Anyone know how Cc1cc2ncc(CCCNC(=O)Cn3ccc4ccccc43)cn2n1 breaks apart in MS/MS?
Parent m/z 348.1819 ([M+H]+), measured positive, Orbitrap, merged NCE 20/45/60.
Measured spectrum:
mz,intensity,formula
130.065,100,C9H8N+
148.086,10,C8H10N3+
251.118,6,
348.181,72,C20H22N5O+
